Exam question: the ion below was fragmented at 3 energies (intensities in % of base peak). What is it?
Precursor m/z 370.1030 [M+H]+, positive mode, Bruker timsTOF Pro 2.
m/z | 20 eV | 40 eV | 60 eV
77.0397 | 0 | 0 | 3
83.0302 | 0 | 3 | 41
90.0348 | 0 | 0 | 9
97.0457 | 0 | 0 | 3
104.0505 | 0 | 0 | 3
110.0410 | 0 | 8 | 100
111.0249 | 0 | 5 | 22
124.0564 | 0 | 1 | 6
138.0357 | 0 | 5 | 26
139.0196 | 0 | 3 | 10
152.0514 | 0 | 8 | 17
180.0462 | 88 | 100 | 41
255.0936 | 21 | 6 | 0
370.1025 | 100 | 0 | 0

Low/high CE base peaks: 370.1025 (C19H17FN3O2S+) / 110.0410 (C6H5FN+).
Formula: C19H16FN3O2S
Name: 5-acetamido-2-fluoro-N-(4-methyl-1,3-thiazol-2-yl)-N-phenylbenzamide
Smiles: CC(=O)Nc1ccc(F)c(C(=O)N(c2ccccc2)c2nc(C)cs2)c1
